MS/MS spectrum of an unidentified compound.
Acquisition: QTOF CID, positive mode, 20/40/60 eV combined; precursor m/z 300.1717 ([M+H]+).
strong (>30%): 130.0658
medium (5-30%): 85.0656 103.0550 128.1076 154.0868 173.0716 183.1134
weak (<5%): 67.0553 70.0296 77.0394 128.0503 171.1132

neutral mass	299.1634
precursor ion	C17H22N3O2+
fragments	183.1134 C9H15N2O2+, 173.0716 C10H9N2O+, 154.0868 C8H12NO2+, 130.0658 C9H8N+, 128.1076 C7H14NO+, 85.0656 C5H9O+, 77.0394 C6H5+, 70.0296 C3H4NO+
diagnostic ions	77.0394 = phenyl
formula	C17H21N3O2
rdbe	9
groups	urea; benzene ring; indole; morpholine
smiles	c12ccccc1[nH]c(CNC(=O)N1CCOC3(CCC3)C1)c2
